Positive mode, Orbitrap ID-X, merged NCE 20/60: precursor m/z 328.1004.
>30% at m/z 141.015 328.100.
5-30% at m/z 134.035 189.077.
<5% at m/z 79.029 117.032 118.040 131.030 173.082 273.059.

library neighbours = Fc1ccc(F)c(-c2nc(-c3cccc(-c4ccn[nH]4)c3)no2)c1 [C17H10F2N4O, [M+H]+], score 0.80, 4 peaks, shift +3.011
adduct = [M+H]+
formula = C16H11F2N5O
smiles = CCc1nnc2ccc(-c3noc(-c4cc(F)ccc4F)n3)cn12
name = 5-(2,5-DIFLUOROPHENYL)-3-{3-ETHYL-[1,2,4]TRIAZOLO[4,3-A]PYRIDIN-6-YL}-1,2,4-OXADIAZOLE
